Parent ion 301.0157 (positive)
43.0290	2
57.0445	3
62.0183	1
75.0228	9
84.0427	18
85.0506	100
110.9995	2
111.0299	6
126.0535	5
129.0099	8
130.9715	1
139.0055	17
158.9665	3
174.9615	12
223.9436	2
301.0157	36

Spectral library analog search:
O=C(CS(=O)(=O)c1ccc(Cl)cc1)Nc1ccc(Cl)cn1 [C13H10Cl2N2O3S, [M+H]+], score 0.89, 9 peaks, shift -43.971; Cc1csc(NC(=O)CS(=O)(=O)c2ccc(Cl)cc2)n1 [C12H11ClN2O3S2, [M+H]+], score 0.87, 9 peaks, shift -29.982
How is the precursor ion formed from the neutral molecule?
[M+H]+
Possible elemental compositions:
C10H9ClN4O3S (+0.1 ppm), C6H13ClF3N2O2PS (+2.8 ppm), C11HF5N4O (+4.6 ppm); 34 CHNOPSFCl formulas within 5 ppm
Give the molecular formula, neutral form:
C10H9ClN4O3S
Label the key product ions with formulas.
174.9615 C6H4ClO2S+, 111.0299 C3H3N4O+, 85.0506 C2H5N4+, 84.0427 C2H4N4+, 75.0228 C6H3+
Proposed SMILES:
O=C(CS(=O)(=O)c1ccc(Cl)cc1)Nc1ncn[nH]1
Which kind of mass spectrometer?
Orbitrap ID-X, MSn scans merged into one pseudo-MS2
Collision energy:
NCE 20/30/40/60 merged
